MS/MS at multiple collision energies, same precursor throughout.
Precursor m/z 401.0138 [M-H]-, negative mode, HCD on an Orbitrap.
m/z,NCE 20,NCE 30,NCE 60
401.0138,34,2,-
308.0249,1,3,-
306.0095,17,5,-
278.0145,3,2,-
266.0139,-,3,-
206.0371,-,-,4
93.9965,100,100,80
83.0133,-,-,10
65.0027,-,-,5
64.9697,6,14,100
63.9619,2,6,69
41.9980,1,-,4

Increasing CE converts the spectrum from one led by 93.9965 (CH4NO2S-) to one led by 64.9697 (HO2S-).
Exercise: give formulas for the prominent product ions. 306.0095 C15H10Cl2NO2-, 93.9965 CH4NO2S-, 64.9697 HO2S-, 63.9619 O2S-
So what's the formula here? C16H16Cl2N2O4S
Structural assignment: CNS(=O)(=O)c1cc(C(=O)N2CCc3c(Cl)cc(Cl)cc3C2)c(C)o1
